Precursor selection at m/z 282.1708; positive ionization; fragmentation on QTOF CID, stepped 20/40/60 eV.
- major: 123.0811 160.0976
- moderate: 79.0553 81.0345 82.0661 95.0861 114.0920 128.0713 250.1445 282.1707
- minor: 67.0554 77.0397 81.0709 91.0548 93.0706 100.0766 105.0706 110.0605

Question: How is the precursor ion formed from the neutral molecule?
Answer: [M+H]+
Question: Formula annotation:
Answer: C15H23NO4
Question: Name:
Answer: 1-(2-cyclohexylideneacetyl)-2-(methoxymethyl)pyrrolidine-2-carboxylic acid
Question: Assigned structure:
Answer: COCC1(C(=O)O)CCCN1C(=O)C=C1CCCCC1
